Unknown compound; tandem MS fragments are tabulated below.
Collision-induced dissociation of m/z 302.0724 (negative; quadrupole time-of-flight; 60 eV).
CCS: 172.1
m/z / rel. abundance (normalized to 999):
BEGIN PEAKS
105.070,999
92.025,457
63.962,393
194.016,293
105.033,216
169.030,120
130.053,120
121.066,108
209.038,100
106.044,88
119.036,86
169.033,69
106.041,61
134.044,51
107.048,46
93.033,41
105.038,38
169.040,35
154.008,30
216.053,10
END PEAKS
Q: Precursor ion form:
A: [M-H]-
Q: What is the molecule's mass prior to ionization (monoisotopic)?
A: 303.0790
Q: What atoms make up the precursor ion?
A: C13H12N5O2S-
Q: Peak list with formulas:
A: 169.033 C8H9O2S-, 119.036 C5H3N4-, 105.070 C8H9-, 63.962 O2S-
Q: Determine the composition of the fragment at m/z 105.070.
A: C8H9-
Q: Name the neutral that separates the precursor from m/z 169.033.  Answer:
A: C5H3N5
Q: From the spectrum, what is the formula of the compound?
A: C13H13N5O2S
Q: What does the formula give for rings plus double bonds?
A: 10
Q: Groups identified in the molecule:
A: aniline nitrogen; sulfonamide; benzene ring; pyrimidine
Q: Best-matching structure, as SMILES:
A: CCc1ccc(S(=O)(=O)Nc2nc3ncccn3n2)cc1
